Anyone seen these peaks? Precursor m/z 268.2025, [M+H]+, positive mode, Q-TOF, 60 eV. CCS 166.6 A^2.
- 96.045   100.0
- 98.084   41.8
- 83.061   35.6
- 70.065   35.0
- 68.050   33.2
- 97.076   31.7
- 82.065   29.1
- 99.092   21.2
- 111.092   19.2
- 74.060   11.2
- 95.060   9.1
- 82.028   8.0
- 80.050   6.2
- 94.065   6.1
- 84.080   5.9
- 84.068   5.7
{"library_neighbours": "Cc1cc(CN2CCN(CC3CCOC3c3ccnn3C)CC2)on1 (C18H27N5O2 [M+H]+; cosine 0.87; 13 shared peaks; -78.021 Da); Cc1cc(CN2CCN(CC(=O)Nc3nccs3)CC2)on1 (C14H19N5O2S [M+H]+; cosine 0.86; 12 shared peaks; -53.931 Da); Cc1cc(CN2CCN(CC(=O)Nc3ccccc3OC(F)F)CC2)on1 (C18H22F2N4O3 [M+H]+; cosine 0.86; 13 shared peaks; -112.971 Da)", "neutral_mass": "267.1947", "formula": "C14H25N3O2", "precursor_ion": "C14H26N3O2+", "smiles": "Cc1cc(CN2CCN(CCC(C)(C)O)CC2)on1"}
